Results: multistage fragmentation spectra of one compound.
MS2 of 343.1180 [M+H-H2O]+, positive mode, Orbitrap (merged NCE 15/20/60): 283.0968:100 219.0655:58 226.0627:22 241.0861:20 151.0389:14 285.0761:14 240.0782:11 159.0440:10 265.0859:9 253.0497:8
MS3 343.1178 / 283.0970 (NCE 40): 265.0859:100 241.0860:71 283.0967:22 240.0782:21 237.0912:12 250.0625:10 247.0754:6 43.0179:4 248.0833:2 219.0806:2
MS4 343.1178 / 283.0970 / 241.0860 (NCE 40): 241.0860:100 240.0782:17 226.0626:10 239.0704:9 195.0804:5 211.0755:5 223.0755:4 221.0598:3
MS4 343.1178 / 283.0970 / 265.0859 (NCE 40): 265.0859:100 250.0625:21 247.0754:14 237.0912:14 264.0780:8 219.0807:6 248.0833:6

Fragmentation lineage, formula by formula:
C19H19O6+, minus C2H4O2 gives C17H15O4+, minus C2H2O gives C15H13O3+
C19H19O6+, minus C2H4O2 gives C17H15O4+, minus H2O gives C17H13O3+
- Which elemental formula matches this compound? C19H20O7
- Which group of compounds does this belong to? Benzofurans
- Report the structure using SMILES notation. COC(=O)C1C(CC(C)=O)C=CC(O)C12Oc1cc(C)cc(O)c1C2=O
